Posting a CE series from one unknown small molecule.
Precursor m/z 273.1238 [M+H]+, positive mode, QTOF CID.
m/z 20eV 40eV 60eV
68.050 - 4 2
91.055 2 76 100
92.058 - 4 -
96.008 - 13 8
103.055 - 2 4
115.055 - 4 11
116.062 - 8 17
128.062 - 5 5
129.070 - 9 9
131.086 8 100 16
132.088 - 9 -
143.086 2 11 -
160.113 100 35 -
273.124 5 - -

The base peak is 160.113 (C11H14N+) when the collision energy is low and 91.055 (C7H7+) when it is high.
FRAGMENTS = 160.113 C11H14N+, 143.086 C11H11+, 131.086 C10H11+, 116.062 C9H8+, 115.055 C9H7+, 96.008 C4H2NO2+, 91.055 C7H7+
FORMULA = C15H16N2O3
SMILES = O=C(O)c1coc(CN2CCCC2c2ccccc2)n1
NAME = 2-[(2-phenylpyrrolidin-1-yl)methyl]-1,3-oxazole-4-carboxylic acid
